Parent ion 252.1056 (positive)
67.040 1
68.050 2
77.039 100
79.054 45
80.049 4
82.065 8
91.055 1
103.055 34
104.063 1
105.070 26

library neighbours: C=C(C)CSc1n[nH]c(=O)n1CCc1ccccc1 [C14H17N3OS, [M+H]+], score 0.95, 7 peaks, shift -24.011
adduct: [M+H-NH3]+
candidate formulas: C13H20N2O2S (+1.2 ppm), C21H16 (-1.2 ppm), C8H21ClN6S (+4.4 ppm), C10H19ClF2N4 (-6.6 ppm), C15H18F2O2 (-9.7 ppm); 19 CHNOPSFCl formulas within 10 ppm
formula: C13H20N2O2S
precursor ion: C13H18NO2S+
fragments: 105.070 C8H9+; 103.055 C8H7+; 82.065 C5H8N+; 80.049 C5H6N+; 77.039 C6H5+
smiles: Cc1ccc(S(=O)(=O)N2CCC(N)CC2)c(C)c1
instrument: Bruker timsTOF Pro 2
collision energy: 60 eV
ccs: 150.7
